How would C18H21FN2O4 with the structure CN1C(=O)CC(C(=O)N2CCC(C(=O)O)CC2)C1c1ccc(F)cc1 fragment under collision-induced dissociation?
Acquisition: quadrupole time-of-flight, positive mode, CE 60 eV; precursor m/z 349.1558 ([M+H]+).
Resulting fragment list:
MAJOR (above 30% of base peak): 138.072 [C8H9FN+]. MODERATE (5-30%): 78.034 [C5H4N+]; 94.066; 109.044 [C7H6F+]; 115.054 [C9H7+]; 135.062 [C9H8F+]; 136.055 [C8H7FN+]; 138.077; 148.054 [C9H7FN+]. MINOR (below 5%): 97.042.
